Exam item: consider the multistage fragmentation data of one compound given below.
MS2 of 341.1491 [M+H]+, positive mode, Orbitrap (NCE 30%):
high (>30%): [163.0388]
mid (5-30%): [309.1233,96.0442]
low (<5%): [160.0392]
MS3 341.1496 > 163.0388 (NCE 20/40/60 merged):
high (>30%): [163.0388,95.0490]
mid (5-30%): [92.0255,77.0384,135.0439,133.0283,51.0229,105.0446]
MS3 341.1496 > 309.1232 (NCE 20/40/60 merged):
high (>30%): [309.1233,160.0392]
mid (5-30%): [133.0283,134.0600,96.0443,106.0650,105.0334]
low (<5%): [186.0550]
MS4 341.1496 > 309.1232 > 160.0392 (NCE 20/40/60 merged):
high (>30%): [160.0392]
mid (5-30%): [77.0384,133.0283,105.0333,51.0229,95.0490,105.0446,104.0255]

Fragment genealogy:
C19H21N2O4+ -(C10H14N2O)-> C9H7O3+
C19H21N2O4+ -(CH4O)-> C18H17N2O3+ -(C9H11NO)-> C9H6NO2+
formula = C19H20N2O4
smiles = COC(=O)c1ccccc1C(=O)N1CCC(Oc2cccnc2)CC1
